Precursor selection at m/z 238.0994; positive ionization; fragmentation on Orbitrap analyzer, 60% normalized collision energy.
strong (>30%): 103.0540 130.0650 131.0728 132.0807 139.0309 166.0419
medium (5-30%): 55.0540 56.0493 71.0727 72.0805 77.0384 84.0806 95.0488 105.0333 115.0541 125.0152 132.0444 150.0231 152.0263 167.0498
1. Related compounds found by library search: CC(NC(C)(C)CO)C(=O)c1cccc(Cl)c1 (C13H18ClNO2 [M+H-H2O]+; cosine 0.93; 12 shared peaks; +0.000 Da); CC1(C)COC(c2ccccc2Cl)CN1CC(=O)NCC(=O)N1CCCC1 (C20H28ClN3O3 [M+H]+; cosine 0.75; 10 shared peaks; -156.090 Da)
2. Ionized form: [M+H-H2O]+
3. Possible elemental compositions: C13H18ClNO2 (+0.3 ppm), C8H15F2N3O4 (-1.5 ppm), C6H18ClN7S (-2.4 ppm), C11H14FN3O3 (+3.0 ppm), C9H19FNO4P (-3.5 ppm); 10 CHNOPSFCl formulas within 5 ppm
4. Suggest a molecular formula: C13H18ClNO2
5. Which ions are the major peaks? 166.0419 C9H9ClN+; 139.0309 C8H8Cl+; 131.0728 C9H9N+; 130.0650 C9H8N+; 103.0540 C8H7+
6. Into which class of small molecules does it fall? Organoheterocyclic compounds > Oxazinanes
7. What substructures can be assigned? alcohol; secondary amine; benzene ring; morpholine; aryl chloride
8. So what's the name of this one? Radafaxine
9. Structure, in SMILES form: CC1NC(C)(C)COC1(O)c1cccc(Cl)c1
